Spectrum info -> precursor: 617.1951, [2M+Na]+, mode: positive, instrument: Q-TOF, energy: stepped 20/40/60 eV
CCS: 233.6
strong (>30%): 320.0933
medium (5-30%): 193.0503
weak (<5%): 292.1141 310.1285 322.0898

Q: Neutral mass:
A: 297.1035
Q: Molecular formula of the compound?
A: C14H19NO4S
Q: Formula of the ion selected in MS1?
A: C28H38N2NaO8S2+
Q: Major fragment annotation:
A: 320.0933 C14H19NNaO4S+
Q: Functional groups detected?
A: amide, sulfone, methoxy, benzene ring
Q: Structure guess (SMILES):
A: COc1ccccc1CNC(=O)CC1CCS(=O)(=O)C1
